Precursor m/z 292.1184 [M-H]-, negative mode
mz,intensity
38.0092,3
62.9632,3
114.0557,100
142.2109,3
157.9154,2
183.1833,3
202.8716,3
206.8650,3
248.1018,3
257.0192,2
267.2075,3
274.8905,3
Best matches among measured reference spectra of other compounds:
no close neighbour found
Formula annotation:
C15H19NO5
What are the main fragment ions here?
114.0557 C5H8NO2-
Which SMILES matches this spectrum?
COc1cccc(OC)c1CC(=O)N1CCCC1C(=O)O
Give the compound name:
1-[2-(2,6-dimethoxyphenyl)acetyl]pyrrolidine-2-carboxylic acid
Which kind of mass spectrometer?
Bruker timsTOF Pro 2
Which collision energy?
stepped 20/40/60 eV
Collision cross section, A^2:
179.7
